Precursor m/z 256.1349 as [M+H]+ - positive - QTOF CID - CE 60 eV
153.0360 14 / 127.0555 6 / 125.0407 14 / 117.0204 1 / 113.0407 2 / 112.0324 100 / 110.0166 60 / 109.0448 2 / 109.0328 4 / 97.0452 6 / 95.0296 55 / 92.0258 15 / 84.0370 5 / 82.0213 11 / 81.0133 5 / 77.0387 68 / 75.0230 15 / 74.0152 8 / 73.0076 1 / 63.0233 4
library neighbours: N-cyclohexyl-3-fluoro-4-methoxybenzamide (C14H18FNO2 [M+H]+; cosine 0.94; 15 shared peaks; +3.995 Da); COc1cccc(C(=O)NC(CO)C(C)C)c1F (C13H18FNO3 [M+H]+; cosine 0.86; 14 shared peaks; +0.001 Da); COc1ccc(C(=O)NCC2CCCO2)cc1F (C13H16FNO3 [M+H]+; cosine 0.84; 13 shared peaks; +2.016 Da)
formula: C13H18FNO3
fragments: 112.0324 C6H5FO+, 110.0166 C6H3FO+, 77.0387 C6H5+
diagnostic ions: 77.0387 = phenyl
name: 2-fluoro-N-(1-hydroxy-2-methylbutan-2-yl)-3-methoxybenzamide
smiles: CCC(C)(CO)NC(=O)c1cccc(OC)c1F
